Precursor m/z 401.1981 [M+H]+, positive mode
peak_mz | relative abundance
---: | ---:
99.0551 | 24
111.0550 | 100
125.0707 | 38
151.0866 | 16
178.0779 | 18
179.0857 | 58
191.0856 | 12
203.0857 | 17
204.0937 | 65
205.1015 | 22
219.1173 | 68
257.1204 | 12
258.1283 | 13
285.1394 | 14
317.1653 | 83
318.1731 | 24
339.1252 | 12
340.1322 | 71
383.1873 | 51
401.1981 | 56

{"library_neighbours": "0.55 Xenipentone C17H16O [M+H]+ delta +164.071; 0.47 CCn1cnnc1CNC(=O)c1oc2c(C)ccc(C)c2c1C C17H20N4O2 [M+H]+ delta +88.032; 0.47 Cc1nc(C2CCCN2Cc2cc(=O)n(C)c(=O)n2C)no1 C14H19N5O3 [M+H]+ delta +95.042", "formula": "C24H24N4O2", "fragments": "383.1873 C24H23N4O+, 340.1322 C23H18NO2+, 318.1731 C21H22N2O+, 317.1653 C21H21N2O+, 219.1173 C17H15+, 204.0937 C16H12+, 179.0857 C14H11+, 99.0551 C4H7N2O+", "neutral_losses": "H2O (water) to 383.1873", "smiles": "Cc1[nH]nc2c1C(c1cc(CO)cc(-c3ccccc3)c1)(C(C)C)C(C#N)=C(N)O2", "name": "SHIN1", "instrument": "Orbitrap ID-X", "collision_energy": "merged NCE 20/30/60"}
